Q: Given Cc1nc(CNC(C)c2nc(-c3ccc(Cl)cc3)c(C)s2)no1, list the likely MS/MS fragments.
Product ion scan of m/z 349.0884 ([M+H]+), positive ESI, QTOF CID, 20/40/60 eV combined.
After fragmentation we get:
large (30-100%):
236.031
medium (5-30%):
147.027,148.035,149.016,210.015
small (0-5%):
115.055,167.980,181.996,183.003
Collision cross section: 178.5
